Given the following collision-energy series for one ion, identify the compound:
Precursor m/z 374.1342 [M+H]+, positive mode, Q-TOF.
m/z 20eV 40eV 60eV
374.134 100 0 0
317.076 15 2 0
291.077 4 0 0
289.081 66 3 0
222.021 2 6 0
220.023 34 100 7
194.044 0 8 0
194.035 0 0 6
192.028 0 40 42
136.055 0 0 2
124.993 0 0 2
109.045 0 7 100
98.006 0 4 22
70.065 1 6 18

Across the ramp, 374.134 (C19H21FN3O2S+) is the base peak at the low end and 109.045 (C7H6F+) at the high end.
fragments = 317.076 C16H14FN2O2S+, 289.081 C15H14FN2OS+, 220.023 C11H7FNOS+, 192.028 C10H7FNS+, 109.045 C7H6F+, 98.006 C4H4NS+, 70.065 C4H8N+
formula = C19H20FN3O2S
smiles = c1ccc(Cc2ncc(C(=O)N3CCCC3C(=O)NC3CC3)s2)c(F)c1
